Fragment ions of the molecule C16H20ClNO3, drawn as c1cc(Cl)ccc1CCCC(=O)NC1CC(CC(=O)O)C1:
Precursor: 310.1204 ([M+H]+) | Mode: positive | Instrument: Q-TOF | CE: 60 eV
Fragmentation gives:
{"mz": [67.055,70.066,71.050,77.039,89.039,91.054,95.050,99.000,103.055,112.076,115.056,116.062,125.016,127.054,128.062,139.032], "intensity": [0.02,0.02,0.05,0.02,0.09,0.03,0.02,0.05,0.04,0.67,0.03,0.03,1.00,0.11,0.20,0.02]}
